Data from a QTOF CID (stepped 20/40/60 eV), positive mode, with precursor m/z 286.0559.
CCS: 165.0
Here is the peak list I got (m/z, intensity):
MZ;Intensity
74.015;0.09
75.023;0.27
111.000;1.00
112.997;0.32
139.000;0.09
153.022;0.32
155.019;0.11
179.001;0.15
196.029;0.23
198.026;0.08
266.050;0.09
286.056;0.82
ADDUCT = [M+H]+
NEUTRAL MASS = 285.0480
FRAGMENTS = 266.050 C12H10ClFN3O+; 179.001 C8H4ClN2O+; 153.022 C7H6ClN2+; 111.000 C6H4Cl+; 75.023 C6H3+
FORMULA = C12H10ClF2N3O
SMILES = c1(NC2CC(F)(F)C2)nnc(-c2cccc(Cl)c2)o1
